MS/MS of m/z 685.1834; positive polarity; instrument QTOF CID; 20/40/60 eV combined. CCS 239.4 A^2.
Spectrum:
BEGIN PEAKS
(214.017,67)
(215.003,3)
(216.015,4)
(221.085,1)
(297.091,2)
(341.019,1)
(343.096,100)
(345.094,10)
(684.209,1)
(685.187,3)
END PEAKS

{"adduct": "[2M+H]+", "formula": "C14H18N2O6S", "precursor_ion": "C28H37N4O12S2+", "smiles": "COc1ccc(S(N)(=O)=O)cc1C(=O)N1CCC(C)(C(=O)O)C1"}
